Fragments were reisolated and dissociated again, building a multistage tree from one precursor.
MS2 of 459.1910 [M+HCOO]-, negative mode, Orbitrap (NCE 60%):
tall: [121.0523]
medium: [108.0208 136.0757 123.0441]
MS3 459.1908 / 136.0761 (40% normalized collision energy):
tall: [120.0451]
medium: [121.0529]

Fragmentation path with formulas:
C27H27N2O5-, minus C19H17NO4 gives C8H10NO-
Assigned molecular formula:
C26H26N2O3
Which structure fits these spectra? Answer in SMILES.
COc1ccc(OCC(=O)N(C)C(c2ccc(C)cc2)c2c[nH]c3ccccc23)cc1
